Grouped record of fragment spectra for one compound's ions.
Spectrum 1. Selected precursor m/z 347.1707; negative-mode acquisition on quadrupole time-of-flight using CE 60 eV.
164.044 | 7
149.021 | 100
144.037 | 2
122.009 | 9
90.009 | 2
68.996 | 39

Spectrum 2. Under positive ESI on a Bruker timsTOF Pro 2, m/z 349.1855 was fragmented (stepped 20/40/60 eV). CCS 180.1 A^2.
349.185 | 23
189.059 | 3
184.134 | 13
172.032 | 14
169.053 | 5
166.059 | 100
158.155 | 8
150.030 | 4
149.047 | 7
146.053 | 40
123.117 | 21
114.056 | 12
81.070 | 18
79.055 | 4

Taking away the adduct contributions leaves 348.1780 from 347.1707 as [M-H]-, 348.1782 from 349.1855 as [M+H]+.
State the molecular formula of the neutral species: C15H23F3N4O2. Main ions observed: from the [M-H]- precursor, 164.044 C5H5F3N3-, 68.996 CF3-. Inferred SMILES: Cn1cc(NC(=O)NCCC2CCC(C)(C)CO2)c(C(F)(F)F)n1.
